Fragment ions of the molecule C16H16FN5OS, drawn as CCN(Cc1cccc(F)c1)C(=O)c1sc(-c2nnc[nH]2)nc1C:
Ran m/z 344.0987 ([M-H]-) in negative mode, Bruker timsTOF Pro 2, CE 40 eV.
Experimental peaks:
tall [> 30 %]:
93.0204 344.0978 [C16H15FN5OS-]
medium [5–30 %]:
164.0159 165.0238 [C6H5N4S-] 191.0396 192.0110 [C7H4N4OS-] 192.0473 220.0300 [C8H6N5OS-] 316.0677 [C14H11FN5OS-]
short [≤ 5 %]:
163.0078 [C6H3N4S-] 177.0235 [C7H5N4S-] 178.0079 [C7H4N3OS-] 178.0312 191.0028 [C7H3N4OS-] 234.0460 [C9H8N5OS-]
Collision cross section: 252.5
